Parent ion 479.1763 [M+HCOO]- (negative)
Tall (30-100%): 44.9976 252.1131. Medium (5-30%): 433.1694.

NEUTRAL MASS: 434.1776
FORMULA: C24H26N4O2S
FRAGMENTS: 433.1694 C24H25N4O2S-, 252.1131 C15H14N3O-
SMILES: CC(C)c1ccc(-c2cc3c(=O)n(CCC(=O)NCCc4cccs4)ccn3n2)cc1
INSTRUMENT: Orbitrap ID-X
COLLISION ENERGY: NCE 20%
